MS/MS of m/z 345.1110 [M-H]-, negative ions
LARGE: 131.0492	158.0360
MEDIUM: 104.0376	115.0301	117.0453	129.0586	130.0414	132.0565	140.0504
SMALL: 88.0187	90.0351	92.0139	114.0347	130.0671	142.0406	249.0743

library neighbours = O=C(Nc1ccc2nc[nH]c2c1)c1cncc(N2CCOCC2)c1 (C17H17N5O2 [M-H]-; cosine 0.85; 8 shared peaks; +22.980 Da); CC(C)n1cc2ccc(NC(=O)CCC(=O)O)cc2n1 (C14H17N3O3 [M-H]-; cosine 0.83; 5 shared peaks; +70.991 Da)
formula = C18H14N6O2
groups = amide, benzene ring, pyridine, furan
smiles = n1(-c2ccc(NC(=O)c3ccc(-c4ccco4)nc3C)cc2)cnnn1
instrument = Bruker timsTOF Pro 2
collision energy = 60 eV
ccs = 188.2
